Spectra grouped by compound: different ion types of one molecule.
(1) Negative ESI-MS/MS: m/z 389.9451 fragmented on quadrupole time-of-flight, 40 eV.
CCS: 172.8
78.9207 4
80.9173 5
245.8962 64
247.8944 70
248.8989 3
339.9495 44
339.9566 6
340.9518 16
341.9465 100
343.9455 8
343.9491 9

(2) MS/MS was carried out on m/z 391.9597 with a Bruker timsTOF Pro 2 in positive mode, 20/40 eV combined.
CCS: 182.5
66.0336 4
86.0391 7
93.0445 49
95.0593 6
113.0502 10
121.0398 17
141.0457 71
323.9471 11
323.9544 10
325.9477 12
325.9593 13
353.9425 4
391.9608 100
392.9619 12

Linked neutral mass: 390.9524 from 389.9451 as [M-H]-, 390.9524 from 391.9597 as [M+H]+
FORMULA	C13H9BrClF2N3O2
FRAGMENTS	from the [M-H]- precursor, 339.9566 C12H5BrF2N3O2-; 339.9495 C12H8BrClN3O2-; 245.8962 C7H2BrClNO2-; 78.9207 Br-
SMILES	Cc1cnc(C(=O)Nc2cc(Cl)cc(Br)c2OC(F)F)cn1
